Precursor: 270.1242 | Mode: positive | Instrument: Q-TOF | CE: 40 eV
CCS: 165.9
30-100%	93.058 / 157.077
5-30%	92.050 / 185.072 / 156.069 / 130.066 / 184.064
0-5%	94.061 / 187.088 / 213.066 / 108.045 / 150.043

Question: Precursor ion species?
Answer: [M+H]+
Question: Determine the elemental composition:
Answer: C15H15N3O2
Question: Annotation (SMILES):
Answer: O=C(NC1CC1)c1ncccc1OCc1ccncc1
